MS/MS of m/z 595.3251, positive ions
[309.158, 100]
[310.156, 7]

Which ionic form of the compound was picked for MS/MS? [2M+Na]+. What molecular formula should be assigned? C17H22N2O2. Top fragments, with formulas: 309.158 C17H22N2NaO2+. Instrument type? Bruker timsTOF Pro 2. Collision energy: 40 eV. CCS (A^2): 247.6.
